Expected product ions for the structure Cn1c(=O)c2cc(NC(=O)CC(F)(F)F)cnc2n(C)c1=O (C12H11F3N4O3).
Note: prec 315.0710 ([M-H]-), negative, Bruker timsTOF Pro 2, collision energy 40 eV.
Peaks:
#mz|RelativeIntensity|ion
255.0529|124|C12H7N4O3-
231.0527|1000|C10H7N4O3-
216.0290|233|
205.0735|101|C9H9N4O2-
203.0573|302|C9H7N4O2-
190.0502|234|
188.0348|446|
174.0312|420|C8H4N3O2-
